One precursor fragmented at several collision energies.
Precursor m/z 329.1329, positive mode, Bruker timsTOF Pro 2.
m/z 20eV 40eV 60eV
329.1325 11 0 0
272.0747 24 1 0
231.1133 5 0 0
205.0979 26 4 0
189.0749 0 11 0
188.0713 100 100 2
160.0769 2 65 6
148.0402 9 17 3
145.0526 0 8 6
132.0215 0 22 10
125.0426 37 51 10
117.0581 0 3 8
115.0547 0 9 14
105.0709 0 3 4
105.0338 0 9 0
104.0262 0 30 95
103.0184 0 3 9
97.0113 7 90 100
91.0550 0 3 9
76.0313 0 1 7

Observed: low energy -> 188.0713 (C11H10NO2+) base peak; high energy -> 97.0113 (C5H5S+) base peak.
{"adduct": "[M+H]+", "formula": "C18H20N2O2S", "smiles": "CC(Cc1ccsc1)NC(=O)c1ccc(C(=O)NC2CC2)cc1"}
